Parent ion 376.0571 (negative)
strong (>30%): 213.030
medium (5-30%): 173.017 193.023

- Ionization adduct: [M-H]-
- Assigned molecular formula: C17H13F2N3O3S
- Identify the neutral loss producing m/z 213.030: C8H5NO3
- Give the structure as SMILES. Cc1cc(C(F)F)nc2sc(C(=O)Nc3ccc4c(c3)OCO4)c(N)c12
- Instrument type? Orbitrap ID-X
- CE: NCE 30
